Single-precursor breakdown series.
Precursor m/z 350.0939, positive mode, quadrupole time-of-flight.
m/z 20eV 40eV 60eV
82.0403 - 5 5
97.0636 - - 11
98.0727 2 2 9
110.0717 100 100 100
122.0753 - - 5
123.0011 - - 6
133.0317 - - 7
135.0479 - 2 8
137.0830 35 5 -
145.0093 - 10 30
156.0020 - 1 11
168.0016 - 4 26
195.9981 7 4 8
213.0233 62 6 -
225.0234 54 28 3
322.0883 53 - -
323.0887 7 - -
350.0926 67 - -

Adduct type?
[M+H]+
Q: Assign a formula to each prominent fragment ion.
110.0717 C5H8N3+
Which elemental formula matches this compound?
C14H13ClFN7O
Give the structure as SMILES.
Cn1ncnc1CCNC(=O)c1cn(-c2cccc(Cl)c2F)nn1
Proposed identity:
1-(3-chloro-2-fluorophenyl)-N-[2-(1-methyl-1H-1,2,4-triazol-5-yl)ethyl]-1H-1,2,3-triazole-4-carboxamide
